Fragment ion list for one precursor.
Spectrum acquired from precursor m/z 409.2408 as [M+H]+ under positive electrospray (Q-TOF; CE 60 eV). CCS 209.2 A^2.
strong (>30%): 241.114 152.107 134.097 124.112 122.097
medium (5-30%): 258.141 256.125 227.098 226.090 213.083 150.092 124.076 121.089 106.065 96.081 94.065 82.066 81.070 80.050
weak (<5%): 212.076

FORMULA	C24H29FN4O
SMILES	O=C(C1CC2CCCCN2C1)N1CCC(c2nccc(-c3ccc(F)cc3)n2)CC1
NAME	2-{4-[4-(4-fluorophenyl)pyrimidin-2-yl]piperidine-1-carbonyl}-octahydroindolizine
